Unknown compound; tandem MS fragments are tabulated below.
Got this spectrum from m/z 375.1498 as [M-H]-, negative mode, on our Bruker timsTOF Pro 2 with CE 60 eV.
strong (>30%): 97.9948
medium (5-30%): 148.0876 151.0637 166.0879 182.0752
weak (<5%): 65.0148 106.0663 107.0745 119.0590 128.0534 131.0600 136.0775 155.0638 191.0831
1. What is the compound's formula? C18H24N4O3S
2. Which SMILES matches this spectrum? CCc1[nH]c(C(=O)Nc2ncc(C3CCNCC3)s2)c(C)c1C(=O)OC
